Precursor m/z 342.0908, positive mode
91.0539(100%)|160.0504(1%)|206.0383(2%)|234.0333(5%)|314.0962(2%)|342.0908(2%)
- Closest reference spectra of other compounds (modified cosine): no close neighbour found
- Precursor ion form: [M+H]+
- Calculate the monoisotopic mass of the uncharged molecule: 341.0834
- Formulas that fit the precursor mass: C17H15N3O3S (+0.3 ppm), C13H19F3NO2PS (+2.6 ppm), C15H20NO4PS (-4.5 ppm); 44 CHNOPSFCl formulas within 5 ppm
- Predicted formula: C17H15N3O3S
- Give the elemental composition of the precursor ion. C17H16N3O3S+
- Degrees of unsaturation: 12
- Give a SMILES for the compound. Cc1ccn2c(=O)nc(SCC(=O)OCc3ccccc3)nc2c1
- Instrument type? Orbitrap ID-X
- Collision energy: NCE 30%
